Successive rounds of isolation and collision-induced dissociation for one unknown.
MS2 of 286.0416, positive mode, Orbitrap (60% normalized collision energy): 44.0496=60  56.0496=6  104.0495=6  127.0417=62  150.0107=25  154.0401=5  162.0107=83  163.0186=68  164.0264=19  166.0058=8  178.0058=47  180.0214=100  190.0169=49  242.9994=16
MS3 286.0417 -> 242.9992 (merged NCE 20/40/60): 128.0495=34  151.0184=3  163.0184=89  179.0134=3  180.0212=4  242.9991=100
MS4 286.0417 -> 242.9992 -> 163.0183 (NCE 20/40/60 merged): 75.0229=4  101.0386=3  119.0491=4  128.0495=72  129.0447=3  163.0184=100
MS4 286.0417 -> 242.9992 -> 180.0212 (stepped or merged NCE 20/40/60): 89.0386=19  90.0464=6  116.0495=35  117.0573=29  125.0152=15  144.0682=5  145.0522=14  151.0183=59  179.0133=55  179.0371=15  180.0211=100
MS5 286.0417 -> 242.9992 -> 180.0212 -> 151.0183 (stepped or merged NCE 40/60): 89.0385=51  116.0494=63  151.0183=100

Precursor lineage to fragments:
C11H13ClN3O2S+ -(C2H5N)-> C9H8ClN2O2S+ -(H2NO2S)-> C9H6ClN+
- How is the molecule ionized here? [M+H]+
- Formula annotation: C11H12ClN3O2S
- Into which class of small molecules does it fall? Organoheterocyclic compounds / Isoquinolines and derivatives
- Inferred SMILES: NCCNS(=O)(=O)c1ccc(Cl)c2ccncc12
